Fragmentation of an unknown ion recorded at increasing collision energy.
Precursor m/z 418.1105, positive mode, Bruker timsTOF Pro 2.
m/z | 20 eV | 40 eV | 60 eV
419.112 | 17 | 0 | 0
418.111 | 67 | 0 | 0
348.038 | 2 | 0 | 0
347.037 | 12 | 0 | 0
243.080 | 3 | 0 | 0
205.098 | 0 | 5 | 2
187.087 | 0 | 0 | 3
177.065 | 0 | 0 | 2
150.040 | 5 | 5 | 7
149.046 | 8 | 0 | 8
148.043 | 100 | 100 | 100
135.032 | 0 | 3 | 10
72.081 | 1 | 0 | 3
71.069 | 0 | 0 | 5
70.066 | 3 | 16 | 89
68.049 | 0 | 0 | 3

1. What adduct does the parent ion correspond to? [M+H]+
2. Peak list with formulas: 347.037 C12H15N2O6S2+, 148.043 C5H10NO2S+, 135.032 C7H5NO2+, 70.066 C4H8N+
3. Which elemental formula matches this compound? C16H23N3O6S2
4. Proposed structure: c1(O)ccc(S(=O)(=O)N2CCCC2)cc1NC(=O)C1CCCN1S(C)(=O)=O
5. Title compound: N-[2-hydroxy-5-(pyrrolidine-1-sulfonyl)phenyl]-1-methanesulfonylpyrrolidine-2-carboxamide
